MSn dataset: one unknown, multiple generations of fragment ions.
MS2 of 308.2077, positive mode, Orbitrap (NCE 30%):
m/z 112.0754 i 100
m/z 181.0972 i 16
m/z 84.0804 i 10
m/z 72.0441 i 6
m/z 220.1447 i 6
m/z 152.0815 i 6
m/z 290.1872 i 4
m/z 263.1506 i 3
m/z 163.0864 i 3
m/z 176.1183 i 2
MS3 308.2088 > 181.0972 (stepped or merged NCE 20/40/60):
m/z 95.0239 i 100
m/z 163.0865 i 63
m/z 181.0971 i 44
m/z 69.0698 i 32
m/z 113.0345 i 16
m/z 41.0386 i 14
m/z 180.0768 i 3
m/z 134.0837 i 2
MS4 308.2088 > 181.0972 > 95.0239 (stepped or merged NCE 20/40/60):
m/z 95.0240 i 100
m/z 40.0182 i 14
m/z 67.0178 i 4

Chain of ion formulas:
C15H26N5O2+ -(C6H13N3)-> C9H13N2O2+
Question: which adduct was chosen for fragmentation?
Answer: [M+H]+
Question: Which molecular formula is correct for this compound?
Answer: C15H25N5O2
Question: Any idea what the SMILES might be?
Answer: CCc1nn(C)cc1NC(=O)C1CCN(C(=O)N(C)C)CC1
Question: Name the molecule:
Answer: N4-(3-ethyl-1-methyl-1H-pyrazol-4-yl)-N1,N1-dimethylpiperidine-1,4-dicarboxamide
